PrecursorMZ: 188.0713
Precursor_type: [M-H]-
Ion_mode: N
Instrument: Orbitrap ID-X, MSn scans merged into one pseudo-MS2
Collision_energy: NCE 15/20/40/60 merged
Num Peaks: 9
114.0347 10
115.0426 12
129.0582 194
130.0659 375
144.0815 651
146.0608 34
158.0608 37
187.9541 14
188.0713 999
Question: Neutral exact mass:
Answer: 189.0790
Question: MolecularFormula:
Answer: C11H11NO2
Question: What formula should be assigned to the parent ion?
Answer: C11H10NO2-
Question: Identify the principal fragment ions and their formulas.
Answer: 158.0608 C10H8NO-; 146.0608 C9H8NO-; 144.0815 C10H10N-; 130.0659 C9H8N-; 129.0582 C9H7N-
Question: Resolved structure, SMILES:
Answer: Cc1cccc2c1ccn2CC(=O)O
